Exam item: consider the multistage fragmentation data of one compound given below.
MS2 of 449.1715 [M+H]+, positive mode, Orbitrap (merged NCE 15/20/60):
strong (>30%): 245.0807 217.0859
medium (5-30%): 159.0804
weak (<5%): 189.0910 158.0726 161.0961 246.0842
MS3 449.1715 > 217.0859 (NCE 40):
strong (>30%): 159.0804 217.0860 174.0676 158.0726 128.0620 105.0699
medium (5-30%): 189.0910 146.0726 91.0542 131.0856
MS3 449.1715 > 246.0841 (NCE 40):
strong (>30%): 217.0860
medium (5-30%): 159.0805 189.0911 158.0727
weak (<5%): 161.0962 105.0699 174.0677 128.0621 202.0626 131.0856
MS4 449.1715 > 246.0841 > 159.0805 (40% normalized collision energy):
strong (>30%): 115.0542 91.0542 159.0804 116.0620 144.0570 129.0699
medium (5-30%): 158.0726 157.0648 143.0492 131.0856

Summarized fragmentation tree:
C25H25N2O6+ -(C12H12N2O3)-> C13H13O3+
1. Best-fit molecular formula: C25H24N2O6
2. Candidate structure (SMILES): COc1cc(C)cc2oc(=O)c(CC(=O)NC(Cc3c[nH]c4ccccc34)C(=O)O)c(C)c12
3. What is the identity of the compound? EiM07-29535
